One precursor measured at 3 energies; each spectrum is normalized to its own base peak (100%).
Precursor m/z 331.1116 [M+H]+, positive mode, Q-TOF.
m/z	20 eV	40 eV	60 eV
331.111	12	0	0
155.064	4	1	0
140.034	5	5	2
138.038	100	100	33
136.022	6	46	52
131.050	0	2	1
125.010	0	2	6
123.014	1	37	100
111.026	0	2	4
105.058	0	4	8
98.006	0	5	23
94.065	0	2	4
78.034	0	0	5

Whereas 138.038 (C7H8NS+) is the most intense fragment under gentle conditions, 123.014 (C6H5NS+) prevails under harsh ones.
Fragments	138.038 C7H8NS+, 136.022 C7H6NS+, 123.014 C6H5NS+, 98.006 C4H4NS+
Formula	C17H18N2O3S
Smiles	O=C(CCc1ccc(C(=O)O)cc1)NC(c1nccs1)C1CC1
Name	4-(2-{[cyclopropyl(1,3-thiazol-2-yl)methyl]carbamoyl}ethyl)benzoic acid
